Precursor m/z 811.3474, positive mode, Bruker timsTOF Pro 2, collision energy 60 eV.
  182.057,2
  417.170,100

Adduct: [2M+Na]+
Formula: C22H23FN4O2
Rdbe: 13
